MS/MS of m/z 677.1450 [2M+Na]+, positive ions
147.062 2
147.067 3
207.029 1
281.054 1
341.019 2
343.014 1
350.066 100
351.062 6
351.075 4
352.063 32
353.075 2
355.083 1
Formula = C17H14ClN3O2
Smiles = Cn1ccc2c(C(=O)Nc3ccc(Cl)c(C(N)=O)c3)cccc21
Instrument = Bruker timsTOF Pro 2
Collision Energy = 40 eV
Ccs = 243.5
